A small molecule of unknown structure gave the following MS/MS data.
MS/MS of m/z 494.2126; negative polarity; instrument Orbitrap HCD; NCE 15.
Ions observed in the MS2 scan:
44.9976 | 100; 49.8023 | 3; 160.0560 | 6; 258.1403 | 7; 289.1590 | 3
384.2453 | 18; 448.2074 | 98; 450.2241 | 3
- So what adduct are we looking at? [M+HCOO]-
- Theoretical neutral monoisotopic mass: 449.2148
- In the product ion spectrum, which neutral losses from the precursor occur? CH2O2 (formic acid from the adduct) to 448.2074
- Empirical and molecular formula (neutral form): C23H32FN3O3S
- Inferred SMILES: CCCC(CCC)C(=O)N1CCCN(C2=NS(=O)(=O)C(c3ccc(F)cc3)=C2C)CC1
- Which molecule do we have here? 1-{4-[5-(4-FLUOROPHENYL)-4-METHYL-1,1-DIOXIDO-3-ISOTHIAZOLYL]-1,4-DIAZEPAN-1-YL}-2-PROPYL-1-PENTANONE
